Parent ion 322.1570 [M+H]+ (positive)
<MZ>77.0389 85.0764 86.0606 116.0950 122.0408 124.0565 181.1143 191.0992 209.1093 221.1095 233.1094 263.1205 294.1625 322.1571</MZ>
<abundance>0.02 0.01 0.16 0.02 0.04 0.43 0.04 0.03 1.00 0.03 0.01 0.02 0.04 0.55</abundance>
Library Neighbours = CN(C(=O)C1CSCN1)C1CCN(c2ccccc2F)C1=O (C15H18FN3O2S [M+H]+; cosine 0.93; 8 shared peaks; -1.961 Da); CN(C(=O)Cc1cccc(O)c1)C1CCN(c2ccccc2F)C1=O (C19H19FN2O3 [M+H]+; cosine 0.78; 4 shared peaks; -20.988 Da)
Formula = C16H20FN3O3
Precursor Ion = C16H21FN3O3+
Neutral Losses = CO (carbon monoxide) to 294.1625
Diagnostic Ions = 77.0389 = phenyl
Groups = amide; lactam; secondary amine; benzene ring; morpholine; aryl fluoride
Smiles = CN(C(=O)C1CNCCO1)C1CCN(c2ccccc2F)C1=O
Name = N-[1-(2-fluorophenyl)-2-oxopyrrolidin-3-yl]-N-methylmorpholine-2-carboxamide
Instrument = Bruker timsTOF Pro 2
Collision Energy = stepped 20/40/60 eV
Ccs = 173.1
